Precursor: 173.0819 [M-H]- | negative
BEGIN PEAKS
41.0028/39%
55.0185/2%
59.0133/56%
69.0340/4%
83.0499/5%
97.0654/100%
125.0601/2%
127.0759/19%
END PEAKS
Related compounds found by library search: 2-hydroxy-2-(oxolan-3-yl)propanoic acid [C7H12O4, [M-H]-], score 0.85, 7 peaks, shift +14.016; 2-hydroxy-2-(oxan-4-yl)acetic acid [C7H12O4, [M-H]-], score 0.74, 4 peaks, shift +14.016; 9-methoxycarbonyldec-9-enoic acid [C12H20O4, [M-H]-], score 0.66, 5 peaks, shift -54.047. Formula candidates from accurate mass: C8H14O4 (-0.2 ppm). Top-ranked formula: C8H14O4. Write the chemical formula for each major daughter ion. 127.0759 C7H11O2-, 97.0654 C6H9O-, 83.0499 C5H7O-, 69.0340 C4H5O-, 59.0133 C2H3O2-, 41.0028 C2HO-. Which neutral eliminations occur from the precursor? CH2O2 (formic acid (or H2O + CO)) to 127.0759. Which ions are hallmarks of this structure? 59.0133 = acetate or sugar cross-ring ion. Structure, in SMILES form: CC(O)(C(=O)O)C1CCOCC1. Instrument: Orbitrap ID-X. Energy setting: NCE 60%.
